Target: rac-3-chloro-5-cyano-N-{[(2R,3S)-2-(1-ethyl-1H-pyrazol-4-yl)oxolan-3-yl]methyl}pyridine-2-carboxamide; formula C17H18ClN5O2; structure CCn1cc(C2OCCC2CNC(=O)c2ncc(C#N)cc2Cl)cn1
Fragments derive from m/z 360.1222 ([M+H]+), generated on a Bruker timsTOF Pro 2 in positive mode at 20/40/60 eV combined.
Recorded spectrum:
179.1188:100[C10H15N2O+] 167.1186:18[C9H15N2O+] 164.9855:7[C7H2ClN2O+] 161.1082:6 136.9907:15[C6H2ClN2+] 109.0769:7[C6H9N2+] 83.0500:10[C5H7O+]
